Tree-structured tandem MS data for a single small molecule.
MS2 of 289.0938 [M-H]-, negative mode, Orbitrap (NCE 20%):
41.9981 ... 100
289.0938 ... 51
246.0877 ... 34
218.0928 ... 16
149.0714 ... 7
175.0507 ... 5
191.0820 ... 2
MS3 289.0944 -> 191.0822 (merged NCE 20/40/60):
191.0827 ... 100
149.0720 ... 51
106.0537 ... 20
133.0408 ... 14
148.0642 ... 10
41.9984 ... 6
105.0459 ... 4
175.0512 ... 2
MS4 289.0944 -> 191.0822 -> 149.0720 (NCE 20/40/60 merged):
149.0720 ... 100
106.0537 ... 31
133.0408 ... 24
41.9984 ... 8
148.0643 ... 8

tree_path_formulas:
C13H13N4O4- -(C3H2N2O2)-> C10H11N2O2- -(C2H2O)-> C8H9N2O-
FORMULA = C13H14N4O4
SMILES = CC(=O)Nc1ccc(NC(=O)CN2CC(=O)NC2=O)cc1
